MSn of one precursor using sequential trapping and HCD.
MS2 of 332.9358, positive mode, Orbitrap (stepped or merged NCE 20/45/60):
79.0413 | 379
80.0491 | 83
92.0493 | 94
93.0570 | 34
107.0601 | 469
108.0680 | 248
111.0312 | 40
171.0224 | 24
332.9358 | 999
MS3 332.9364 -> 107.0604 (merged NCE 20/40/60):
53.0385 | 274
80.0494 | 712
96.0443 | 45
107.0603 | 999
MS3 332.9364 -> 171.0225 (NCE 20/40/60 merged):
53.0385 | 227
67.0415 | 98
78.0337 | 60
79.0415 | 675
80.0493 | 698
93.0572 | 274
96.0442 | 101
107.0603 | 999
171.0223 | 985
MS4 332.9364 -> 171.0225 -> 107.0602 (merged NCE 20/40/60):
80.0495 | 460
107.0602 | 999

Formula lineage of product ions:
C10H10BrN2O2S2+ -(C4H3BrO2S2)-> C6H7N2+
C10H10BrN2O2S2+ -(C4H3BrS)-> C6H7N2O2S+ -(O2S)-> C6H7N2+
Ionization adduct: [M+H]+
Based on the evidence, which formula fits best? C10H9BrN2O2S2
Q: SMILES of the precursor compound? O=S(=O)(NCc1cccnc1)c1ccc(Br)s1
